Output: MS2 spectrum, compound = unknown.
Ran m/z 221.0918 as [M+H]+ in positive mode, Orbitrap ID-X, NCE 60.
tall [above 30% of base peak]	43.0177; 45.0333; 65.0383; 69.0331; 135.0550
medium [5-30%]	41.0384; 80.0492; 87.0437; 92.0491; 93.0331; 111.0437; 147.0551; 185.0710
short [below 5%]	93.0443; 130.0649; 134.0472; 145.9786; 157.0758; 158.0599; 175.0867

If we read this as [M+H]+, the neutral should be 221.0918 - 1.0073 = 220.0845 Da.
4 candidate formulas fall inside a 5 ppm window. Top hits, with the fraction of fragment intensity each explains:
C9H14F2N2S -0.2 ppm, 17%
C11H12N2O3 -1.2 ppm, 96%
C6H13ClN6O +2.7 ppm, 80%
Fragment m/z 87.0437 (C4H7O2+) is derivable from C11H12N2O3 only; C6H13ClN6O lacks the atoms for it.
C11H12N2O3 was retained as the molecular formula: -1.2 ppm, RDBE 7, best fragment agreement.
Candidate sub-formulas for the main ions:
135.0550 C7H7N2O+, loss of C4H6O2
69.0331 C4H5O+, loss of C7H8N2O2
45.0333 C2H5O+, loss of C9H8N2O2
43.0177 C2H3O+, loss of C9H10N2O2
41.0384 C3H5+, loss of C8H8N2O3
Observed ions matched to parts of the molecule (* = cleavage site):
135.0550 *Nc1nc2ccccc2o1
69.0331 *CCCC(*)=O
Confirmed: O=C(O)CCCNc1nc2ccccc2o1 (C11H12N2O3).
